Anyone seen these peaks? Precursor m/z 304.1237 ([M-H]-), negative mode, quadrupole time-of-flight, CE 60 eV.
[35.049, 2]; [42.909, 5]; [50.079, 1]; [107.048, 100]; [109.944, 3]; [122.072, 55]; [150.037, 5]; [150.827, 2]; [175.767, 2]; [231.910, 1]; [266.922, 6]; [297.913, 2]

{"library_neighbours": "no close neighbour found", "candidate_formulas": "C14H19N5OS (-0.2 ppm), C14H25ClNO2P (-0.5 ppm), C9H22F2N3O4P (-2.0 ppm), C8H22Cl2FN7 (+3.9 ppm); 28 CHNOPSFCl formulas within 10 ppm", "formula": "C14H19N5OS", "fragments": "122.072 C6H8N3-", "smiles": "CCc1ncc(NC(=O)NC(C)(C)c2ncc(C)s2)cn1"}
